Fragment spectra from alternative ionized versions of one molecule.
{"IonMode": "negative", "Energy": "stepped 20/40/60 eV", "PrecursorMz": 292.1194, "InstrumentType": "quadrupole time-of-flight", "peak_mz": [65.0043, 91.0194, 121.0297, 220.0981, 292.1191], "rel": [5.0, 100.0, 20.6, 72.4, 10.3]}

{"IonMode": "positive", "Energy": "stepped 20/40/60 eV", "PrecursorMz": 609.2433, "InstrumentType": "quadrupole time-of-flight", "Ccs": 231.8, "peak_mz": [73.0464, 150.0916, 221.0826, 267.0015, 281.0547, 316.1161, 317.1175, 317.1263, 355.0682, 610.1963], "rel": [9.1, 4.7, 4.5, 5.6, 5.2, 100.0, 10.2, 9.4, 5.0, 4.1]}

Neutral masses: 293.1267 from 292.1194 as [M-H]-; 293.1270 from 609.2433 as [2M+Na]+.
Suggest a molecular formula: C15H19NO5
Fragmentation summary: from the [2M+Na]+ precursor, 316.1161 C15H19NNaO5+; 150.0916 C9H12NO+
2D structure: c12cccc(C(=O)N(CCC(=O)O)CC(C)C)c1OCO2
